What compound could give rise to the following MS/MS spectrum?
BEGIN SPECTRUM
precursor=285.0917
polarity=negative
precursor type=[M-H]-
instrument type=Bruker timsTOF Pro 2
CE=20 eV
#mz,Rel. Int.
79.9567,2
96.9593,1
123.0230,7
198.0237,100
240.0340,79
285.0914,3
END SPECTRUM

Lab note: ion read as [M-H]-, so M = 285.0917 + 1.0073 = 286.0990 Da.
10 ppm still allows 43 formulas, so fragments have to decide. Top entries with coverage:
C12H18N2O4S +0.9 ppm, 100%
C9H19FN2O5S -3.1 ppm, 100%
C16H10N6 +8.0 ppm, 98%
Coverage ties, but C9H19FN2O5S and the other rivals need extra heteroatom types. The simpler C12H18N2O4S is right (+0.9 ppm; RDBE 5).
Interpretation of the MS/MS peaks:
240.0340 C10H10NO4S-, loss of dimethylamine or ethylamine (C2H7N)
198.0237 C8H8NO3S-, loss of C4H9NO
123.0230 C2H7N2O2S-, loss of C10H10O2
Bond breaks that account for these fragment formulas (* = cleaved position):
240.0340 *S(=O)(=O)NC(CC(=O)O)c1ccc(C)cc1
123.0230 *NS(=O)(=O)N(C)C
It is 3-[(dimethylsulfamoyl)amino]-3-(4-methylphenyl)propanoic acid, C12H18N2O4S; SMILES string Cc1ccc(C(CC(=O)O)NS(=O)(=O)N(C)C)cc1.
